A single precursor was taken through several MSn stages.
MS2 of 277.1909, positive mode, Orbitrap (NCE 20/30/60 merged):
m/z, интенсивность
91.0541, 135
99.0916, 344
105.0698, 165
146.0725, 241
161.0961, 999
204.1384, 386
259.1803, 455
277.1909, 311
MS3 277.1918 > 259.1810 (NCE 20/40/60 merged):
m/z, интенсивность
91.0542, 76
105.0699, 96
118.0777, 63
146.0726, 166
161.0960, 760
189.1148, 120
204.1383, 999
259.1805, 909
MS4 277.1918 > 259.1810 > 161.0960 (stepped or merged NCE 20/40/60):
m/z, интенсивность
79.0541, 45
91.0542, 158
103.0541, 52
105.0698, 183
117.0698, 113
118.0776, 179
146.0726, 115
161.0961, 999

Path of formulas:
C16H25N2O2+ -(H2O)-> C16H23N2O+ -(C5H10N2)-> C11H13O+
- Give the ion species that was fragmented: [M+H]+
- Which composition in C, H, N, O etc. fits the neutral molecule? C16H24N2O2
- SMILES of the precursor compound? CC(C)(C)c1ccc(C(=O)N2CCNCC(O)C2)cc1
